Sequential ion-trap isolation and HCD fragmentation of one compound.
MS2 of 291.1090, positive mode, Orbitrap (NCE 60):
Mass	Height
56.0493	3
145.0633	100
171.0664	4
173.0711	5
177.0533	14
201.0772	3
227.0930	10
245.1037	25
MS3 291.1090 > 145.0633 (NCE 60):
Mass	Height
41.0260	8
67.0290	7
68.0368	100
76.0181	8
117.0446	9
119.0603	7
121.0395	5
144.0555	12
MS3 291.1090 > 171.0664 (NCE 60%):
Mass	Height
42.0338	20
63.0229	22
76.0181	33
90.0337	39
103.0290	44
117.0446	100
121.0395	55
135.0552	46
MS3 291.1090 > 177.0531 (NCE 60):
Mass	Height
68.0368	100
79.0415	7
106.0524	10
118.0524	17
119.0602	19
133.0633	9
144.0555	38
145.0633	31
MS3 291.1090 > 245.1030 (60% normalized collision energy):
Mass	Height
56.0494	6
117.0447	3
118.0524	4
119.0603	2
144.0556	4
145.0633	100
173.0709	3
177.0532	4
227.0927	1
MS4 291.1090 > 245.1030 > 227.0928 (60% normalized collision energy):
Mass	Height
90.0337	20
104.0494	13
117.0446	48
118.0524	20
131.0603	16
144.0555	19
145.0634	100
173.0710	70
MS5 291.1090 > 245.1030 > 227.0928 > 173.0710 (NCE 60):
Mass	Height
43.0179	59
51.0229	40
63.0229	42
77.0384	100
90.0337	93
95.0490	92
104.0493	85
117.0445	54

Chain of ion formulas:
C13H15N4O4+ -(C5H8NO4)-> C8H7N3+
C13H15N4O4+ -(C4H8O4)-> C9H7N4+
C13H15N4O4+ -(CH2O2)-> C12H13N4O2+ -(H2O)-> C12H11N4O+ -(C2H2N2)-> C10H9N2O+
{"adduct": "[M+H]+", "formula": "C13H14N4O4", "smiles": "CC(O)(CNC(=O)c1ccc(-n2ccnc2)nc1)C(=O)O"}
